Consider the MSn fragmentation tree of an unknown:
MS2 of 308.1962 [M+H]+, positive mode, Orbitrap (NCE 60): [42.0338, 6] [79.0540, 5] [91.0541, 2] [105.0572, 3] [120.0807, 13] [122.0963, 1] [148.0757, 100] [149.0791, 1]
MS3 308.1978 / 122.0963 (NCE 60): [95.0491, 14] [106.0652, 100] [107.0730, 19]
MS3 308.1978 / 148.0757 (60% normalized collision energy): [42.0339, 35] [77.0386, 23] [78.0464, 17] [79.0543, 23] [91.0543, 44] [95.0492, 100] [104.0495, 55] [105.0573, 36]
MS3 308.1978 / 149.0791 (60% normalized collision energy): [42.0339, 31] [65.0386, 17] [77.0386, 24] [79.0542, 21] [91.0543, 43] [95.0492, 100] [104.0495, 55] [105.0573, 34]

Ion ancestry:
C16H26N3O3+, minus C8H14N2O3 gives C8H12N+
C16H26N3O3+, minus C7H16N2O2 gives C9H10NO+
Q: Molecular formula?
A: C16H25N3O3
Q: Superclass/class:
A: Benzene and substituted derivatives / Benzoic acids and derivatives
Q: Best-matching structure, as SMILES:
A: CN(C)c1ccc(C(=O)NCCCCCCC(=O)NO)cc1
